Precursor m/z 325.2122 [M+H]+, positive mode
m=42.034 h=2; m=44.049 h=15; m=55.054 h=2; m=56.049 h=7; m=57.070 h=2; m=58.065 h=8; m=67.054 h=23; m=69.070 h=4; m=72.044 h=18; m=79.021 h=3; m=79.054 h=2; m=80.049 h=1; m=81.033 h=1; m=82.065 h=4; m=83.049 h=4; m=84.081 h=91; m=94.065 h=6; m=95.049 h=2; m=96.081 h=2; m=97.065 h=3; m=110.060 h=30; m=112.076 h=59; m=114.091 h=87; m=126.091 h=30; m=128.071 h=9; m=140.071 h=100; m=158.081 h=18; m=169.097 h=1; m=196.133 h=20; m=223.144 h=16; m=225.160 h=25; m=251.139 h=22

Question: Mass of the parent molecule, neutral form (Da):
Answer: 324.2049
Question: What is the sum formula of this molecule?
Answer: C17H28N2O4
Question: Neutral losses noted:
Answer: C5H8O2 (a Boc group, as isobutene + CO2) to 225.160
Question: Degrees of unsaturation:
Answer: 5
Question: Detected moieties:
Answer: amide; carbamate; piperidine; pyrrolidine
Question: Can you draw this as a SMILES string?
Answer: CC(C)(C)OC(=O)N1CCCC(C(=O)N2CC3COCC3C2)C1
Question: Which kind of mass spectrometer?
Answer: Orbitrap ID-X
Question: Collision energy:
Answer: NCE 60%
